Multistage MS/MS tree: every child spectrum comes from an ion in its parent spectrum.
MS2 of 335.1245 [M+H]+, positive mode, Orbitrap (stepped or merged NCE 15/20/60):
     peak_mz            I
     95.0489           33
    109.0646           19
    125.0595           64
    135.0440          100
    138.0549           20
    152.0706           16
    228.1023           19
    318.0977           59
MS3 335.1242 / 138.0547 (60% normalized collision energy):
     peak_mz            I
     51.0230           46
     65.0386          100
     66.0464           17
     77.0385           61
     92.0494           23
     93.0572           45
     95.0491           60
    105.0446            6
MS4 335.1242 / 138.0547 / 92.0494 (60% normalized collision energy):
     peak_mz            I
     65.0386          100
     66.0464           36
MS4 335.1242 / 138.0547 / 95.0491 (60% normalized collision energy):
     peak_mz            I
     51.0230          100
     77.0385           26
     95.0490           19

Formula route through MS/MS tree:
C16H19N2O6+, minus C9H11NO4 gives C7H8NO2+, minus CH2O2 gives C6H6N+
C16H19N2O6+, minus C9H11NO4 gives C7H8NO2+, minus CHNO gives C6H7O+
Which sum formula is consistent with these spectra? C16H18N2O6. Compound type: Carboxylic acids and derivatives / Amino acids, peptides, and analogues. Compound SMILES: COc1cccc(C(=O)NC2CC(N)(C(=O)O)C3C(C(=O)O)C23)c1. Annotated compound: (1S,2S,4S,5R,6S)-2-amino-4-((3-methoxybenzene-1-carbonyl)amino)bicyclo(3.1.0)hexane-2,6-dicarboxylic acid.
